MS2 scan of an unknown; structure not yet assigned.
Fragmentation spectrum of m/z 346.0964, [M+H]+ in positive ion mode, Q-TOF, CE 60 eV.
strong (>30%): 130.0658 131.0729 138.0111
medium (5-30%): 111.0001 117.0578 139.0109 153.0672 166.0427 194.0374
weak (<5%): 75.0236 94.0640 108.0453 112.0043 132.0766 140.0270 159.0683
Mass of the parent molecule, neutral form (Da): 345.0880. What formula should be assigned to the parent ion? C17H17ClN3O3+. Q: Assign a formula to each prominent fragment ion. 194.0374 C10H9ClNO+, 166.0427 C9H9ClN+, 138.0111 C7H5ClN+, 130.0658 C9H8N+, 117.0578 C8H7N+, 111.0001 C6H4Cl+, 108.0453 C6H6NO+. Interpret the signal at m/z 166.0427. C9H9ClN+. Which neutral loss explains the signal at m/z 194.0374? C7H8N2O2. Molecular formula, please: C17H16ClN3O3. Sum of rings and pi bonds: 11. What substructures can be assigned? amide, lactam, benzene ring, pyridine, aryl chloride. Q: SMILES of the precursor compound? O=C(NC1CC(=O)N(c2ccccc2Cl)C1)c1ccn(C)c(=O)c1.
